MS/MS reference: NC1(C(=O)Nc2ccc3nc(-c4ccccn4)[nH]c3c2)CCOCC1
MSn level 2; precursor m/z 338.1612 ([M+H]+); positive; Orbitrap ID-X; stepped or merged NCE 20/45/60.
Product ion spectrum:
[100.112, 10]
[106.065, 14]
[147.092, 22]
[174.115, 11]
[175.123, 11]
[176.131, 51]
[211.097, 10] C12H11N4+
[237.077, 25] C13H9N4O+
[291.124, 32] C17H15N4O+
[293.140, 25] C17H17N4O+
[338.159, 100]
